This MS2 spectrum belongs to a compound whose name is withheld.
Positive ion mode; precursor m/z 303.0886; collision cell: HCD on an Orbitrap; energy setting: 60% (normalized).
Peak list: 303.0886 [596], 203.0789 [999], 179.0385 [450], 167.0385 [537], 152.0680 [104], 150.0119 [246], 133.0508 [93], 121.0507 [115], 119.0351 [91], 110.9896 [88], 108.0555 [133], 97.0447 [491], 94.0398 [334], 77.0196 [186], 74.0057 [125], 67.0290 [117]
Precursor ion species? [M+H]+. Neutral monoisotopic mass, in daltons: 302.0813. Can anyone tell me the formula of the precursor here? C12H14F3N4S+. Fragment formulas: 179.0385 C7H7N4S+, 167.0385 C6H7N4S+, 150.0119 C6H4N3S+, 97.0447 C6H6F+, 77.0196 C3H3F2+. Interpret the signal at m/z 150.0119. C6H4N3S+. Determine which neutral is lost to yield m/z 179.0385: C5H7F3. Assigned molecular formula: C12H13F3N4S. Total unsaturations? 7. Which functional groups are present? aniline nitrogen; nitrile; thioether; piperidine; pyrimidine; trifluoromethyl. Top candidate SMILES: CSc1ncc(C#N)c(N2CCC(C(F)(F)F)CC2)n1.
